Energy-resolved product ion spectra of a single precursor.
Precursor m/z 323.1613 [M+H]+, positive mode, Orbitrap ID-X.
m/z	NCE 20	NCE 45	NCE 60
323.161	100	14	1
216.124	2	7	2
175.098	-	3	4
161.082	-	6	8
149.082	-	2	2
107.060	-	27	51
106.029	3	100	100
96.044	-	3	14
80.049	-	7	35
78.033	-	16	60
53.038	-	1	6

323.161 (C17H19N6O+) is most intense at low collision energy but is overtaken by 106.029 (C6H4NO+) at high collision energy.
{"fragments": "107.060 C6H7N2+; 106.029 C6H4NO+; 96.044 C5H6NO+; 80.049 C5H6N+; 78.033 C5H4N+", "formula": "C17H18N6O", "smiles": "Cc1cccc2nnc(N3CCN(C(=O)c4cccnc4)CC3)n12", "name": "1-{5-METHYL-[1,2,4]TRIAZOLO[4,3-A]PYRIDIN-3-YL}-4-(PYRIDINE-3-CARBONYL)PIPERAZINE"}
